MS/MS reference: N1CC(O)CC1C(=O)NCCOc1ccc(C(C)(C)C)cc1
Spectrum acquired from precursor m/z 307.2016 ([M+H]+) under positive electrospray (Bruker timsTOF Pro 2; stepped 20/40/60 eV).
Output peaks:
68.050 8 C4H6N+
86.061 97 C4H8NO+
194.154 41 C12H20NO+
251.140 2 C13H19N2O3+
307.202 100 C17H27N2O3+
